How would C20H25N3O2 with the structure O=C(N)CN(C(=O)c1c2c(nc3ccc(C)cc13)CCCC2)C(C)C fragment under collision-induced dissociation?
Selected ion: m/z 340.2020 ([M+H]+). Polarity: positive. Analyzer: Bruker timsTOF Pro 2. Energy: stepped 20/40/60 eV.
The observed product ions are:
180.0818[3] 181.0895[9] 194.0972[3] 196.1128[32] 197.1199[19] 198.1278[9] 224.1080[30] 225.1278[10] 253.1343[15] 268.1944[4] 298.1560[5] 340.2036[100]
Collision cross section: 179.7
